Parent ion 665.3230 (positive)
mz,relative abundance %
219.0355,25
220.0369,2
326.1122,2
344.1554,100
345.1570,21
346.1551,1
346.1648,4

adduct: [2M+Na]+
formula: C14H22F3N3O2
name: N-methyl-2-[(octahydro-1H-indole-1-carbonyl)amino]-N-(2,2,2-trifluoroethyl)acetamide
smiles: CN(CC(F)(F)F)C(=O)CNC(=O)N1CCC2CCCCC21
instrument: Bruker timsTOF Pro 2
collision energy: 60 eV
ccs: 246.3
